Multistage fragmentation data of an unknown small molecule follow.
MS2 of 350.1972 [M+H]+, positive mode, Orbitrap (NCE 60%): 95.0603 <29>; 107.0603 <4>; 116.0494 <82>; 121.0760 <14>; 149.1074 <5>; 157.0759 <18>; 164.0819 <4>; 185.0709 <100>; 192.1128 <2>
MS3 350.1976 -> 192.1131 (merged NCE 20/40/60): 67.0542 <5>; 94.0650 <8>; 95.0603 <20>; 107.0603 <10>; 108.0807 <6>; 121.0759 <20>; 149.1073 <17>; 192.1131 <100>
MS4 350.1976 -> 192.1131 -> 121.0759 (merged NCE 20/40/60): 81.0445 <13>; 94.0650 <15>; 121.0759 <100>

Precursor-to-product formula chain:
C20H24N5O+ -(C10H10N2)-> C10H14N3O+ -(C3H5NO)-> C7H9N2+
Formula	C20H23N5O
Smiles	Cn1nc(-c2ccccc2)cc1C(=O)N1CCC(c2ccnn2C)CC1
